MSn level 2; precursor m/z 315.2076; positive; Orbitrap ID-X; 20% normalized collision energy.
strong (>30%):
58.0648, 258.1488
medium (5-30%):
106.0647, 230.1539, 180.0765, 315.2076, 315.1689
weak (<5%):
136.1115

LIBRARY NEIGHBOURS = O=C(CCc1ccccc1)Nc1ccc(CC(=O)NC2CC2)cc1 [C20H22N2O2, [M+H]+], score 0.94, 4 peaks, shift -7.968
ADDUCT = [M+H]+
FORMULA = C19H26N2O2
FRAGMENTS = 258.1488 C16H20NO2+; 230.1539 C15H20NO+; 136.1115 C9H14N+; 106.0647 C7H8N+; 58.0648 C3H8N+
SMILES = O=C(CCC1CCCC1)Nc1ccc(CC(=O)NC2CC2)cc1
